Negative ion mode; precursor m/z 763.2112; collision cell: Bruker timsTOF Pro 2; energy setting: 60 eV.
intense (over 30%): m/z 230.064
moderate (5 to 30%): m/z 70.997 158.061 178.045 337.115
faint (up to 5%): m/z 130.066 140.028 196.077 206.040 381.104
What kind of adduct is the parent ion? [2M-H]-. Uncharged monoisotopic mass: 382.1100. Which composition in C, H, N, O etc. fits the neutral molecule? C19H18N4O3S. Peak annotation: 178.045 C8H8N3S-. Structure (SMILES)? Cc1nc(-c2cnn(C)c2)sc1C(=O)N1Cc2ccccc2CC1C(=O)O.
